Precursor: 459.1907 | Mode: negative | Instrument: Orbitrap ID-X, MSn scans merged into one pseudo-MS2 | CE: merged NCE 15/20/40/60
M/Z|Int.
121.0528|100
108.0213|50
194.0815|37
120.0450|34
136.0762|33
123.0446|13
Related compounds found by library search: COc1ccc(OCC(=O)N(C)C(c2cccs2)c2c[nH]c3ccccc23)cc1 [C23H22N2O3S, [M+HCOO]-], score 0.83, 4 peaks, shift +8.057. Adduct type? [M+HCOO]-. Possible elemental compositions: C21H35ClN2S2 (-1.3 ppm), C19H36Cl2O5 (-3.6 ppm), C26H26N2O3 (-4.5 ppm); 57 CHNOPSFCl formulas within 5 ppm. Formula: C26H26N2O3. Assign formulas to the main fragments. 194.0815 C10H12NO3-, 136.0762 C8H10NO-, 108.0213 C6H4O2-. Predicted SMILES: COc1ccc(OCC(=O)N(C)C(c2ccc(C)cc2)c2c[nH]c3ccccc23)cc1.
